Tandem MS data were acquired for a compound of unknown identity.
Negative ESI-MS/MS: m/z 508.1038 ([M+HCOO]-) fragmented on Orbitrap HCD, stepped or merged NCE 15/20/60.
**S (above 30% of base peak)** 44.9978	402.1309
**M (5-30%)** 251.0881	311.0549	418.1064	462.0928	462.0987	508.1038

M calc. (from [M+HCOO]-): 508.1038 - 44.9982 = 463.1056 Da
The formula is C24H19BFNO5S (-1.1 ppm, RDBE 16).
Observed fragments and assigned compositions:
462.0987 C24H18BFNO5S-, loss of formic acid from the adduct (CH2O2)
402.1309 C23H18BFNO4-, loss of C2H2O3S
251.0881 C15H12BO3-, loss of C10H8FNO4S
Annotation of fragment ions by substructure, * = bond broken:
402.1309 *C(=Cc1ccc(OCc2cccc(B(O)O)c2)cc1)C(=O)N(*)Cc1ccc(F)cc1
251.0881 *C(*)=Cc1ccc(OCc2cccc(B(O)O)c2)cc1
Solution: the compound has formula C24H19BFNO5S and SMILES O=C1SC(=Cc2ccc(OCc3cccc(B(O)O)c3)cc2)C(=O)N1Cc1ccc(F)cc1.
Isomers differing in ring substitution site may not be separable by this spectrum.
